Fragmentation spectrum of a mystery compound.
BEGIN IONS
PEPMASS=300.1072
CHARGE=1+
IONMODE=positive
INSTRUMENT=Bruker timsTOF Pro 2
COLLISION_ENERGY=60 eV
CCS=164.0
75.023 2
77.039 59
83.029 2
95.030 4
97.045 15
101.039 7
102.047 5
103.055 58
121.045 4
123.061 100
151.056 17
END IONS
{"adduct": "[M+H]+", "fragments": "151.056 C9H8FO+, 123.061 C8H8F+, 103.055 C8H7+, 102.047 C8H6+, 101.039 C8H5+", "formula": "C14H18FNO3S", "groups": "amide, benzene ring, aryl fluoride", "smiles": "Cc1cc(F)cc(C)c1C(=O)NCC1CCCS1(=O)=O"}
